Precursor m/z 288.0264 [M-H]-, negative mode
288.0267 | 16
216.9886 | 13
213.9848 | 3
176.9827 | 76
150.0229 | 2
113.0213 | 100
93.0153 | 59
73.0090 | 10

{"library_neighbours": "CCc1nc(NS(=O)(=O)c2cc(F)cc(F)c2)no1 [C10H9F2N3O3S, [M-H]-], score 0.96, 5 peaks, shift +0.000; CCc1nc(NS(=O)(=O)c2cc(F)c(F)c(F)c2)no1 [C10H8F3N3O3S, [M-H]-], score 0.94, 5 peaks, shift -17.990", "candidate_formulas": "C10H9F2N3O3S (+1.4 ppm), C9H11ClF3NO4 (+2.8 ppm), C10H12NO7P (-5.1 ppm), C13H8FN3O2S (+5.4 ppm), C8H9ClFN7S (+8.3 ppm); 50 CHNOPSFCl formulas within 10 ppm", "formula": "C10H9F2N3O3S", "precursor_ion": "C10H8F2N3O3S-", "smiles": "CCc1nc(NS(=O)(=O)c2cc(F)ccc2F)no1", "name": "N-(5-ethyl-1,2,4-oxadiazol-3-yl)-2,5-difluorobenzene-1-sulfonamide", "instrument": "Bruker timsTOF Pro 2", "collision_energy": "stepped 20/40/60 eV", "ccs": "157.6"}
